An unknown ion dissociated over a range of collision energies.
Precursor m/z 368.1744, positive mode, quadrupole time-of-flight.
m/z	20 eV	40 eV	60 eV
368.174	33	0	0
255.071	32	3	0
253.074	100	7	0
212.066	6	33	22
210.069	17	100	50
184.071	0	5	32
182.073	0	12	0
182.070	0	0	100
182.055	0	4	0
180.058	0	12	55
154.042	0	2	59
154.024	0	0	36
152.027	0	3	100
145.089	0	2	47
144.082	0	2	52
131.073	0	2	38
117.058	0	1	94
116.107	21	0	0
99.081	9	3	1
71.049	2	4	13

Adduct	[M+H]+
Formula	C18H26ClN3O3
Smiles	CCOC1(C)CC1NC(=O)NCc1cc(Cl)ccc1N1CCOCC1
